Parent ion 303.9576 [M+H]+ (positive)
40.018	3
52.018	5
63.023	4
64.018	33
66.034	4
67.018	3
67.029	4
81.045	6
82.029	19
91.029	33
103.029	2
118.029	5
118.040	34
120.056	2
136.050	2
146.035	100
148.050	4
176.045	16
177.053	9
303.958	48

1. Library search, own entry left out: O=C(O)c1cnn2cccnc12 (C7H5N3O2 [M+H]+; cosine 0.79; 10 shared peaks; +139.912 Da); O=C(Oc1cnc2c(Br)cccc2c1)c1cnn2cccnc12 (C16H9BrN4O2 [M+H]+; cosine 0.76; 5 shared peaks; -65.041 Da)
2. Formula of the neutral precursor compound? C8H6IN3O2
3. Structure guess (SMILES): COC(=O)c1cnc2n[nH]c(I)c2c1
4. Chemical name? METHYL 3-IODO-1H-PYRAZOLO[3,4-B]PYRIDINE-5-CARBOXYLATE
5. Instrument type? Orbitrap ID-X, MSn scans merged into one pseudo-MS2
6. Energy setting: merged NCE 20/40/45/60
